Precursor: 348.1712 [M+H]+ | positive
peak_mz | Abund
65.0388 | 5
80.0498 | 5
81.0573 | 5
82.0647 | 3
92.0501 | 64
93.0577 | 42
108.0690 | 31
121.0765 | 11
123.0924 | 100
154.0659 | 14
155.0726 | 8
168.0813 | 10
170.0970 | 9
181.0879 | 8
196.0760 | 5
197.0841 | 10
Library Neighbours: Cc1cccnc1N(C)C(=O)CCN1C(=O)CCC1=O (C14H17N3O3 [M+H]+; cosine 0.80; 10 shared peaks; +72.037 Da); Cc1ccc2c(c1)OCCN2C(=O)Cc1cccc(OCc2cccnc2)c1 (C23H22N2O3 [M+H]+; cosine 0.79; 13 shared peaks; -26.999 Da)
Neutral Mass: 347.1634
Formula: C21H21N3O2
Groups: amide, benzene ring, pyridine
Smiles: Cc1cccc(N(C)C(=O)Cc2cccc(OCc3cccnc3)c2)n1
Instrument: Bruker timsTOF Pro 2
Collision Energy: 60 eV
Ccs: 174.2
